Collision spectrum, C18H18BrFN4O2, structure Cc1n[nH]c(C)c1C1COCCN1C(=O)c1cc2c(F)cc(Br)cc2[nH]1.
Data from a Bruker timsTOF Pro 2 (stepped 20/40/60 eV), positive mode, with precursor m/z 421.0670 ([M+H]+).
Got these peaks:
ion at 139.0876, 16
ion at 182.1296, 17
ion at 184.9404, 19
ion at 211.9516, 26
ion at 239.9464, 98
ion at 282.9885, 31
ion at 324.9990, 16
ion at 421.0687, 100
CCS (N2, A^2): 199.0
